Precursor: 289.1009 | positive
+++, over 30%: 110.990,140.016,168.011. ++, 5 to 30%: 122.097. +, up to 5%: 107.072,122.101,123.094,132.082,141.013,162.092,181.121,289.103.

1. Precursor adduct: [M+H]+
2. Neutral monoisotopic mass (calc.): 288.0932
3. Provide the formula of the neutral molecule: C15H16N2O2S
4. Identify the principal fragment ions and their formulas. 168.011 C7H6NO2S+, 140.016 C6H6NOS+, 122.097 C8H12N+, 110.990 C5H3OS+
5. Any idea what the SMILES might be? C(=O)(CNC(=O)c1cccs1)Nc1c(C)cccc1C
6. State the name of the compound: N-(2,6-dimethylphenyl)-2-[(thiophen-2-yl)formamido]acetamide
7. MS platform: Bruker timsTOF Pro 2
8. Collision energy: 20 eV
9. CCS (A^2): 234.0
